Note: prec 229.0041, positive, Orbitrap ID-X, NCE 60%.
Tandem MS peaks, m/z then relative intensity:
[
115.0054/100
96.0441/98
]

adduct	[M+Na]+
candidate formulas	C9H6N2O2S (-0.6 ppm), C7H8FO4P (+2.2 ppm), C6H10ClF3S (+2.4 ppm), C4H9F2O5P (-3.3 ppm), C5H9ClF2O4 (-4.2 ppm); 8 CHNOPSFCl formulas within 5 ppm
formula	C9H6N2O2S
rdbe	8
smiles	c1sc(-c2ccccn2)nc1C(=O)O
